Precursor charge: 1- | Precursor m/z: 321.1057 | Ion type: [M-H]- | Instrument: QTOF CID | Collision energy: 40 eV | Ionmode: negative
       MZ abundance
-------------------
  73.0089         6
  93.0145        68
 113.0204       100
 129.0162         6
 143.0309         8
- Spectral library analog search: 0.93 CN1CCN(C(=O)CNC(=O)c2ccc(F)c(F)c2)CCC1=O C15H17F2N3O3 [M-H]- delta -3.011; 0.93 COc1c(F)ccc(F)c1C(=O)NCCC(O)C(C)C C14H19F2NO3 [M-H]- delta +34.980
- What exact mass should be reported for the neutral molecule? 322.1129
- Formula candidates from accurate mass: C16H16F2N2O3 (+0.2 ppm), C12H20F5O2P (+2.7 ppm), C12H23N2O4PS (+4.2 ppm), C10H21ClF2N2O5 (+7.0 ppm), C10H19ClN6O4 (-8.2 ppm); 61 CHNOPSFCl formulas within 10 ppm
- what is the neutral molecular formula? C16H16F2N2O3
- Assigned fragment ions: 143.0309 C7H5F2O-; 129.0162 C6H3F2O-; 113.0204 C6H3F2-; 93.0145 C6H2F-; 73.0089 C6H-
- Predicted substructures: amide; methoxy; benzene ring; pyridine; aryl fluoride
- What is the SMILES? CCOc1cc(CNC(=O)c2c(F)ccc(F)c2OC)ccn1
- Library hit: N-[(2-ethoxypyridin-4-yl)methyl]-3,6-difluoro-2-methoxybenzamide
